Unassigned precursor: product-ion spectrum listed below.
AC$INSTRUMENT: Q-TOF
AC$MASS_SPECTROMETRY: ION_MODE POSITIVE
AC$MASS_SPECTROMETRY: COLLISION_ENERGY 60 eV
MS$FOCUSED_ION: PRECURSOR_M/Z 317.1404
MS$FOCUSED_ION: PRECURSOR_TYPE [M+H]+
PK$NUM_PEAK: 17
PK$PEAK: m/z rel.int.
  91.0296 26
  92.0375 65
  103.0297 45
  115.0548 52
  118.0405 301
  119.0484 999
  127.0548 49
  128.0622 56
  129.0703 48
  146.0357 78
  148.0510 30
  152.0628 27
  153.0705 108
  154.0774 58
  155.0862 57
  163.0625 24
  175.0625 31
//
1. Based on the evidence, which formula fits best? C19H16N4O
2. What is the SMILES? O=C(NCCc1cccc2ccccc12)c1cnc2[nH]cnc2c1
